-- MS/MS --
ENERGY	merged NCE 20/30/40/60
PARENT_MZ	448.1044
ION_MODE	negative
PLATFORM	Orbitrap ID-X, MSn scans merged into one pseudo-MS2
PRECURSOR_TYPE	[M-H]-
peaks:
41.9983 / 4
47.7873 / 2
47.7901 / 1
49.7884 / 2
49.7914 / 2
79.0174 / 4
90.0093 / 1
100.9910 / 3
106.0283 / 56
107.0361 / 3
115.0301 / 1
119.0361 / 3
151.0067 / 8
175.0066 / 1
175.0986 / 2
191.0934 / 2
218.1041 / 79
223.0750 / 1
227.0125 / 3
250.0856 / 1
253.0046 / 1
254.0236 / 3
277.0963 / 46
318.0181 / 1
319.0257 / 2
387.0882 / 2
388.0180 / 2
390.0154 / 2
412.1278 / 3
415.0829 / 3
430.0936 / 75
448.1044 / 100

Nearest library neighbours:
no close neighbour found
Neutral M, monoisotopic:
449.1134
Possible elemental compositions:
C10H24F4N5O6PS (-1.0 ppm), C19H24N5O2PS2 (+1.7 ppm), C19H21Cl2N7O2 (-3.8 ppm); 138 CHNOPSFCl formulas within 5 ppm
MolecularFormula:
C19H21Cl2N7O2
Resolved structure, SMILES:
O=C(CCCCCn1cc(Nc2ncc(Cl)c(Nc3ccc(Cl)cc3)n2)cn1)NO
Substance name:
JAK/HDAC-IN-1
